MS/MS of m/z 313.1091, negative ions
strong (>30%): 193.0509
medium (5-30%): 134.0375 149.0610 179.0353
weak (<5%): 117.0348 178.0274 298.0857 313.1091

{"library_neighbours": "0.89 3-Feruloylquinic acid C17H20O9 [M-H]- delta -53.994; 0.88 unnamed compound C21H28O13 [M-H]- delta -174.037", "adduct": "[M-H]-", "neutral_mass": "314.1154", "candidate_formulas": "C15H19FO6 (-0.6 ppm), C18H18O5 (+3.0 ppm), C16H23FOS2 (-3.4 ppm); 25 CHNOPSFCl formulas within 5 ppm", "formula": "C18H18O5", "fragments": "193.0509 C10H9O4-; 149.0610 C9H9O2-; 134.0375 C8H6O2-", "rdbe": "10", "class": "Phenylpropanoids and polyketides / Cinnamic acids and derivatives", "name": "p-Hydroxyphenethyl trans-ferulate", "smiles": "COc1cc(C=CC(=O)OCCc2ccc(O)cc2)ccc1O", "instrument": "Orbitrap ID-X", "collision_energy": "NCE 30"}
